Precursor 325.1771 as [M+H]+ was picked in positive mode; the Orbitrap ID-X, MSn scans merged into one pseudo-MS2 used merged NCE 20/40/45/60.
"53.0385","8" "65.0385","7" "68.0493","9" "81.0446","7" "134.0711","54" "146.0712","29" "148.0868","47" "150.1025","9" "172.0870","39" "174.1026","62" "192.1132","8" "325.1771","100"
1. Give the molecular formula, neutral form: C17H20N6O
2. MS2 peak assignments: 174.1026 C10H12N3+; 172.0870 C10H10N3+; 150.1025 C8H12N3+; 148.0868 C8H10N3+; 146.0712 C8H8N3+; 134.0711 C7H8N3+; 68.0493 C4H6N+; 53.0385 C4H5+
3. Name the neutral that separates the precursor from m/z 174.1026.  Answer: C7H9N3O
4. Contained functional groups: nitrile; pyridine
5. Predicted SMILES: Cc1cc(NCC2CCC(c3nc(C4CC4)n[nH]3)O2)c(C#N)cn1
6. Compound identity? 4-({[(2R,5S)-5-(3-cyclopropyl-1H-1,2,4-triazol-5-yl)oxolan-2-yl]methyl}amino)-6-methylpyridine-3-carbonitrile
